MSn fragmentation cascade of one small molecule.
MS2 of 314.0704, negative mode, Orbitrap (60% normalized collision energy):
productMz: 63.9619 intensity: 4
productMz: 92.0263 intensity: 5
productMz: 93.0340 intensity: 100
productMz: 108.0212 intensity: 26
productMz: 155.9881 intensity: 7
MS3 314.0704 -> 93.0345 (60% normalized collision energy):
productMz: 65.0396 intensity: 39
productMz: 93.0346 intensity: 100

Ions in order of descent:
C13H16NO6S- -(C7H11NO5S)-> C6H5O-
What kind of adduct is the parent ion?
[M-H]-
Give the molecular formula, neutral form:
C13H17NO6S
Which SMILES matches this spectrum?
S(=O)(=O)(NC1(C)CCOC1)c1ccc(OCC(=O)O)cc1
